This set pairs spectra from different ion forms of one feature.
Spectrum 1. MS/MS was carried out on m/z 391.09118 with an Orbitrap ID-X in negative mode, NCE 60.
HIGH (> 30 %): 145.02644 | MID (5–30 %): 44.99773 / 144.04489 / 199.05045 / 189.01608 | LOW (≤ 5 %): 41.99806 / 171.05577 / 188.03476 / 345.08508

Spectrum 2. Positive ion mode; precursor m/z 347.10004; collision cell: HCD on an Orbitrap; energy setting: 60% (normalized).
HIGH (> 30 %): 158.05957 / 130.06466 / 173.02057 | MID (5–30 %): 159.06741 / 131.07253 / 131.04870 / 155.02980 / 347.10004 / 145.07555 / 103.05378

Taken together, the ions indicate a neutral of 346.0930 from 391.09118 as [M+HCOO]-; 346.0928 from 347.10004 as [M+H]+.
{"formula": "C18H13F3N2O2", "fragments": "from the [M+H]+ precursor, 173.02057 C8H4F3O+; 159.06741 C10H9NO+; 158.05957 C10H8NO+; 131.07253 C9H9N+; 130.06466 C9H8N+", "smiles": "O=C(NCc1ccc(-c2ccco2)nc1)c1cccc(C(F)(F)F)c1"}
